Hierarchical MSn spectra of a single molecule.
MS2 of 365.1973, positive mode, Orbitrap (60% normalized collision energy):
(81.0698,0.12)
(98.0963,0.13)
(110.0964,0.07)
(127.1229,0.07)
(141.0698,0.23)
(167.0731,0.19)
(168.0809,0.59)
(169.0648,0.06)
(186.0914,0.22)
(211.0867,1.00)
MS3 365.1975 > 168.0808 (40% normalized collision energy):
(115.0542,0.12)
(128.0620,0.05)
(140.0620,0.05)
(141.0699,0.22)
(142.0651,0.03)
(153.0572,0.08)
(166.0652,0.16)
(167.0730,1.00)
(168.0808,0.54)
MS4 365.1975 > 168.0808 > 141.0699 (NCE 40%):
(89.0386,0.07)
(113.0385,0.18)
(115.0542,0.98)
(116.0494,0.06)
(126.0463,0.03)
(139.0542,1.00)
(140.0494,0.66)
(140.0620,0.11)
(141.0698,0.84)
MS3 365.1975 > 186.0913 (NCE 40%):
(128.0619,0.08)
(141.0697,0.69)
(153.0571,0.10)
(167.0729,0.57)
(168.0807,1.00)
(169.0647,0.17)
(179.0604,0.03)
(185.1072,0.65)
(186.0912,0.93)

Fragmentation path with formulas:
C21H25N4O2+ -(C9H15N3O2)-> C12H10N+ -(CHN)-> C11H9+
{"adduct": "[M+H]+", "formula": "C21H24N4O2", "smiles": "Cc1nc(NC(=O)N2CC(=O)NC3CCCCC32)ccc1-c1ccccc1"}
